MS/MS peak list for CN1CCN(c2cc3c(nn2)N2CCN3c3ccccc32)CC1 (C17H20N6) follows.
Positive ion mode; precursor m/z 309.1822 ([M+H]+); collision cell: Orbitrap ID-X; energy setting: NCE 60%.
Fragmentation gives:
质荷比	相对强度	归属
42.034	0.15	C2H4N+
56.049	0.59	C3H6N+
58.065	0.15	C3H8N+
70.065	0.94	C4H8N+
99.091	0.24	C5H11N2+
170.071	0.17
184.087	0.54
197.082	0.17	C11H9N4+
211.097	1.00	C12H11N4+
224.093	0.88	C12H10N5+
238.108	0.17	C13H12N5+
309.182	0.27	C17H21N6+
